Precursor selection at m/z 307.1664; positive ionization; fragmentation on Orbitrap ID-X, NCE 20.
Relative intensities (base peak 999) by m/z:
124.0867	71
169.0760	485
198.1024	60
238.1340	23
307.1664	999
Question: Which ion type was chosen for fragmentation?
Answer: [M+H]+
Question: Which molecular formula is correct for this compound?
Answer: C17H18N6
Question: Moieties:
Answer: tertiary amine; benzene ring; pyrimidine
Question: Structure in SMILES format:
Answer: c1ncc(-c2ccc(CN3CC(Cn4cncn4)C3)cc2)cn1
